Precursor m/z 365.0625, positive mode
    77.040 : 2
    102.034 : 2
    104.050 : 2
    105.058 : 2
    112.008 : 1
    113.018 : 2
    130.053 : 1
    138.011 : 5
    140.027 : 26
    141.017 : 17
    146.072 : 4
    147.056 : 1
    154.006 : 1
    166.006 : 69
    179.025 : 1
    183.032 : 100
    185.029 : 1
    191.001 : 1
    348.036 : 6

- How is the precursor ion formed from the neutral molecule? [M+H]+
- State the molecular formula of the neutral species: C16H11ClF2N4O2
- What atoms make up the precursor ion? C16H12ClF2N4O2+
- What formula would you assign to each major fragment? 348.036 C16H9ClF2N3O2+; 183.032 C8H8ClN2O+; 166.006 C8H5ClNO+
- Please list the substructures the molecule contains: amide; aniline nitrogen; benzene ring; aryl fluoride; aryl chloride
- What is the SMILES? NC(=O)c1ccc(NCc2noc(-c3ccc(F)cc3F)n2)cc1Cl
- Name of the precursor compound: 2-chloro-4-({[5-(2,4-difluorophenyl)-1,2,4-oxadiazol-3-yl]methyl}amino)benzamide
- MS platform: Bruker timsTOF Pro 2
- Energy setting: 40 eV
